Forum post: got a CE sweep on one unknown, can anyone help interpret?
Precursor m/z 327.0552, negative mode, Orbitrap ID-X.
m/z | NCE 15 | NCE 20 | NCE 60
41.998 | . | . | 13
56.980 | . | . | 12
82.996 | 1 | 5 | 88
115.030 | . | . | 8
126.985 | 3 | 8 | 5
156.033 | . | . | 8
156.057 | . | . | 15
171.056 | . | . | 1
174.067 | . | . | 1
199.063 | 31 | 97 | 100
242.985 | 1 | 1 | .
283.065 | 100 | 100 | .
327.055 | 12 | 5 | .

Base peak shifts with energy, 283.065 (C14H11N4OS-) first, then 199.063 (C10H7N4O-) at the top of the ramp.
- What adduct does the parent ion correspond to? [M-H]-
- Product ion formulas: 283.065 C14H11N4OS-, 199.063 C10H7N4O-, 156.057 C9H6N3-, 82.996 C4H3S-, 41.998 CNO-
- Anyone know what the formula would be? C15H12N4O3S
- Output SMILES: Cc1nc(-c2cccc(NC(=O)c3ccc(C(=O)O)s3)c2)n[nH]1
